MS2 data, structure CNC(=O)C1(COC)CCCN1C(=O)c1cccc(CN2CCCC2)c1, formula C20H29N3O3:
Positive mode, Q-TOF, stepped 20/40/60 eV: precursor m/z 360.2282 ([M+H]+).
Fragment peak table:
91.0548 (28) (C7H7+)
114.0922 (2) (C6H12NO+)
119.0500 (100) (C8H7O+)
146.0373 (2)
161.0605 (3)
188.1079 (22) (C12H14NO+)
259.1445 (4) (C15H19N2O2+)
301.1918 (90) (C18H25N2O2+)
328.2025 (9) (C19H26N3O2+)
329.1875 (26) (C19H25N2O3+)
360.2291 (27) (C20H30N3O3+)
Collision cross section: 181.2
